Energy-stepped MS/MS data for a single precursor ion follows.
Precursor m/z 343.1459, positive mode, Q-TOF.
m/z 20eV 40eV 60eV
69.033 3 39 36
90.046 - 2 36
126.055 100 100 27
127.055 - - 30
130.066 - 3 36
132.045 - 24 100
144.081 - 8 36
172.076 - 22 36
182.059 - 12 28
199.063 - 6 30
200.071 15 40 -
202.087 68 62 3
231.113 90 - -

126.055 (C6H8NO2+) rules the low-energy spectrum, and 132.045 (C8H6NO+) rules the high-energy one.
- Adduct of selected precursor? [M+H]+
- Give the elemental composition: C19H19FN2O3
- SMILES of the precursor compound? O=C(Nc1cccc(COc2cccc(F)c2)c1)C1(C(=O)NC)CC1
- Identify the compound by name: N1-{3-[(3-fluorophenoxy)methyl]phenyl}-N'1-methylcyclopropane-1,1-dicarboxamide
